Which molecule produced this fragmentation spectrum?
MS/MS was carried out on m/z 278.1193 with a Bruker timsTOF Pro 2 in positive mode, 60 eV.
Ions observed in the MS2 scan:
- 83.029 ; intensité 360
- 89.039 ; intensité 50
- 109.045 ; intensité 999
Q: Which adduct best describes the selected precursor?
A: [M+H]+
Q: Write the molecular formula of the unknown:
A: C15H16FNO3
Q: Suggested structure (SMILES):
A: O=C(O)C1CC1C(=O)N(Cc1cccc(F)c1)C1CC1
